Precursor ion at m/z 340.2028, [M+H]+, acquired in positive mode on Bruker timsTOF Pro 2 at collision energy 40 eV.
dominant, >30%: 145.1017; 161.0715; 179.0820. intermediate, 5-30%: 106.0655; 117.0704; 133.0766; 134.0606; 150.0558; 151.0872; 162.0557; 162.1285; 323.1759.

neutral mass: 339.1947
formula: C20H25N3O2
fragments: 179.0820 C9H11N2O2+; 161.0715 C9H9N2O+; 145.1017 C11H13+
rdbe: 10
groups: amide; secondary amine; benzene ring; piperidine; pyrrolidine
smiles: CC1C(c2ccccc2)CCN1C(=O)c1ncoc1C1CCNCC1
